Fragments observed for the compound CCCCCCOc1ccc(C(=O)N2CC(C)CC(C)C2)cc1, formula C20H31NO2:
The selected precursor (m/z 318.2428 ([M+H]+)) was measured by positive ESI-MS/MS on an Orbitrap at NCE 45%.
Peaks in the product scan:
- Abundant (30-100%): 121.0283
- Less abundant (5-30%): 55.0542, 205.1223, 318.2427
- Low abundance (0-5%): 97.1011, 114.1277, 140.1070
